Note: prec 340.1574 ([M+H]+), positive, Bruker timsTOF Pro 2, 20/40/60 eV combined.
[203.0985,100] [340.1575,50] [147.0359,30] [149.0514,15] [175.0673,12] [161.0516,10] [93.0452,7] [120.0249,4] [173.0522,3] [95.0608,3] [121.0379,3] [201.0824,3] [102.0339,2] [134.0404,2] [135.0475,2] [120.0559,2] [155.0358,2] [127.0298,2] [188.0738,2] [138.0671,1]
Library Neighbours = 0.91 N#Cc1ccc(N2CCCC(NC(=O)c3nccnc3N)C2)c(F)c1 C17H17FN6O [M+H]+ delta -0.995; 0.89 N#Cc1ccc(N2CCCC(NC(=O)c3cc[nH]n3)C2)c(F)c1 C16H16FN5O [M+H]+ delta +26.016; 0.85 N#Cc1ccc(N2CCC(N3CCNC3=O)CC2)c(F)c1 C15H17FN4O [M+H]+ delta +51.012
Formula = C18H18FN5O
Precursor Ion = C18H19FN5O+
Fragments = 203.0985 C12H12FN2+; 175.0673 C10H8FN2+; 173.0522 C10H6FN2+; 161.0516 C9H6FN2+; 149.0514 C8H6FN2+; 147.0359 C8H4FN2+; 120.0249 C7H3FN+; 93.0452 C5H5N2+
Smiles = c1(C#N)ccc(N2CCCC(NC(=O)c3cnc(C)cn3)C2)c(F)c1
